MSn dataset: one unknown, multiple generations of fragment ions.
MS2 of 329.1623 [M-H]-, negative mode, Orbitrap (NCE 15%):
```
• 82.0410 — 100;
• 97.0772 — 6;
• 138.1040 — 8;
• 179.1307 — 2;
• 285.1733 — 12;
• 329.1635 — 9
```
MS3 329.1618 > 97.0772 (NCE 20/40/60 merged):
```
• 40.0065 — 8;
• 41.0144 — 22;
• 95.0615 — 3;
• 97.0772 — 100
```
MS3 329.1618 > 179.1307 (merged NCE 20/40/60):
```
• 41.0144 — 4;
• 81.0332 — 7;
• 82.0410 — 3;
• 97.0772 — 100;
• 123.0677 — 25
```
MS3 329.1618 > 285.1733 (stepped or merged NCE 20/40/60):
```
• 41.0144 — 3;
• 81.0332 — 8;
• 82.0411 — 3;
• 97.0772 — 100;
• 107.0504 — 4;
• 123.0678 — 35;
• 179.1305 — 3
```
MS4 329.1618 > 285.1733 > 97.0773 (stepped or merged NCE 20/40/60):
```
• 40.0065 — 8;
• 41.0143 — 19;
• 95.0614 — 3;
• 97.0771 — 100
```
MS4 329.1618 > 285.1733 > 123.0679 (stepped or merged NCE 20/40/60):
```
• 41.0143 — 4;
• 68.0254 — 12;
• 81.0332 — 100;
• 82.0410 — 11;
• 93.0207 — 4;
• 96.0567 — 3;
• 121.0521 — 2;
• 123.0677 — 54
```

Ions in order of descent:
C17H21N4O3- -(C8H6O3)-> C9H15N4-
C17H21N4O3- -(CO2)-> C16H21N4O- -(C11H14O)-> C5H7N4-
- Molecular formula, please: C17H22N4O3
- Top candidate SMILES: CC(C)Cn1ncnc1CN1CCOc2ccccc2C1C(=O)O
